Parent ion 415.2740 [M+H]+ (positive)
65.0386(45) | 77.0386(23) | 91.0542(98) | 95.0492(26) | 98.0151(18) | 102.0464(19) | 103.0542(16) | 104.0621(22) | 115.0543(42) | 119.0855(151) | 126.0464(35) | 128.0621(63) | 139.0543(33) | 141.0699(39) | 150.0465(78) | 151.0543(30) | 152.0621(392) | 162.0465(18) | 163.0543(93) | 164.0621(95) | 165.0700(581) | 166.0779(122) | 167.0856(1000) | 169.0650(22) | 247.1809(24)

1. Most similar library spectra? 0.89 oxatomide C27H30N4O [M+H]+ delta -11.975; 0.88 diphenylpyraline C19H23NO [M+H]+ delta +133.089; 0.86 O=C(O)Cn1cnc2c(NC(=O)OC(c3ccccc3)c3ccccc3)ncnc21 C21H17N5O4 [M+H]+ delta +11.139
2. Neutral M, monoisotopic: 414.2671
3. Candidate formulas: C28H34N2O (-0.9 ppm), C14H39N8O2PS (+3.1 ppm), C26H39O2P (-4.9 ppm); 26 CHNOPSFCl formulas within 5 ppm
4. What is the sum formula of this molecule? C28H34N2O
5. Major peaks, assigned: 167.0856 C13H11+, 166.0779 C13H10+, 165.0700 C13H9+, 119.0855 C9H11+, 91.0542 C7H7+
6. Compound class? Benzenoids > Benzene and substituted derivatives > Diphenylmethanes
7. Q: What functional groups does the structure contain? tertiary amine; benzene ring; piperazine
8. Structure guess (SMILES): c1ccc(CCCN2CCN(CCOC(c3ccccc3)c3ccccc3)CC2)cc1
9. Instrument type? Orbitrap ID-X, MSn scans merged into one pseudo-MS2
10. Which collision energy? merged NCE 20/30/40/60
